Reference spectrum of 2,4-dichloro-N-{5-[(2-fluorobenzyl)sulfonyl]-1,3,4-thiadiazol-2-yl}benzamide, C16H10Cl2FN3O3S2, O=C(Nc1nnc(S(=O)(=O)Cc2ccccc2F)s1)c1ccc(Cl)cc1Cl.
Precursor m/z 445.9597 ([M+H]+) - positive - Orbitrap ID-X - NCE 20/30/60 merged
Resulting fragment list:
83.029[2]
109.044[81] [C7H6F+]
136.056[6]
172.955[100] [C7H3Cl2O+]
361.992[4]
381.998[49]
445.960[10] [C16H11Cl2FN3O3S2+]
